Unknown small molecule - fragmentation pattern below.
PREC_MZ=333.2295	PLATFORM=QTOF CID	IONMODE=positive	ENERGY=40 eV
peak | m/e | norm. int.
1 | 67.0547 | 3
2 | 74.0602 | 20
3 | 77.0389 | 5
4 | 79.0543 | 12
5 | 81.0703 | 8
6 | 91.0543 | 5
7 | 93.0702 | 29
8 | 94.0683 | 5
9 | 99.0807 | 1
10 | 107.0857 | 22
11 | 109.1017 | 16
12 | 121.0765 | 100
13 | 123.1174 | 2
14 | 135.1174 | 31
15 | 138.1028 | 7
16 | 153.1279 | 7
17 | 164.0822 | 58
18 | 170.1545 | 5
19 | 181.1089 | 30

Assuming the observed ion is [M+H]+, M is 333.2295 - 1.0073 = 332.2222 Da.
Mass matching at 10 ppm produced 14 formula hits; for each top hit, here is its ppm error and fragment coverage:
C11H28N10S +0.9 ppm, 66%
C18H28N4O2 +3.0 ppm, 99%
C11H25FN10O +7.6 ppm, 83%
C13H26F2N8 -7.9 ppm, 66%
The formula C18H28N4O2 best accounts for the observed fragments, at +3.0 ppm and RDBE 7.
Fragment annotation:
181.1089 C8H13N4O+, loss of C10H16O
164.0822 C8H10N3O+, loss of C10H19NO
135.1174 C10H15+, loss of C8H14N4O2
121.0765 C7H9N2+, loss of C11H20N2O2
109.1017 C8H13+, loss of C10H16N4O2
107.0857 C8H11+, loss of C10H18N4O2
93.0702 C7H9+, loss of C11H20N4O2
79.0543 C6H7+, loss of C12H22N4O2
74.0602 C3H8NO+, loss of C15H21N3O
Matched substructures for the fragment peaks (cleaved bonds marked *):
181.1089 *NC(=O)NC1CCc2[nH]ncc2C1
164.0822 *C(=O)NC1CCc2[nH]ncc2C1
121.0765 *C1CCc2[nH]ncc2C1
93.0702 *CC1(*)CCCCC1
The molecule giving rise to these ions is O=C(NC1CCc2[nH]ncc2C1)NC1CCOC2(CCCCC2)C1 (C18H28N4O2).
